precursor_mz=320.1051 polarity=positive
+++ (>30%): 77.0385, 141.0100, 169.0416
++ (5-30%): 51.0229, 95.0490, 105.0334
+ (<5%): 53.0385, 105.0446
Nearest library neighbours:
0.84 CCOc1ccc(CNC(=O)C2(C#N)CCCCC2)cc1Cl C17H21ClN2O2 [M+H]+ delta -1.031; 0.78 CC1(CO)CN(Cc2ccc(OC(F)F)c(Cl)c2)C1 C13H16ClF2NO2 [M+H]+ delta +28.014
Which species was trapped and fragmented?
[M+H]+
Identify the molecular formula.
C17H18ClNO3
Precursor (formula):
C17H19ClNO3+
Structurally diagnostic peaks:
105.0334 = benzoyl; 77.0385 = phenyl
Calculate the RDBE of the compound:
9
Structure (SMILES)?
c1cc(CNCc2ccc(OCC)c(Cl)c2)ccc1C(=O)O
MS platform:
Orbitrap ID-X, MSn scans merged into one pseudo-MS2
Collision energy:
stepped or merged NCE 15/20/40/60
